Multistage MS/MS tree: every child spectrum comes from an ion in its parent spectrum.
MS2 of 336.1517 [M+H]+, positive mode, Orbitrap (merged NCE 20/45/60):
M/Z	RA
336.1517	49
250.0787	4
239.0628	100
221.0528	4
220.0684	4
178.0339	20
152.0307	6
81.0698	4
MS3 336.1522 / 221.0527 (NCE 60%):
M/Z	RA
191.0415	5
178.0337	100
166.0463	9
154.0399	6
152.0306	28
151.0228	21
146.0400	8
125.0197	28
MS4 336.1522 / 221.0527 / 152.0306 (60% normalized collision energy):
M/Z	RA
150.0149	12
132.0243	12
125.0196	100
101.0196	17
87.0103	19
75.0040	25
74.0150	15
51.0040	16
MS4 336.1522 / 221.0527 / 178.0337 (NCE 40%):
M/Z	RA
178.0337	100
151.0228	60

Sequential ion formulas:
C17H20F2N3O2+, minus C6H13NO gives C11H7F2N2O+, minus C2H3O gives C9H4F2N2+
FORMULA: C17H19F2N3O2
SMILES: Cc1cc(C(=O)NCC2CCCOC2)nn1-c1ccc(F)cc1F
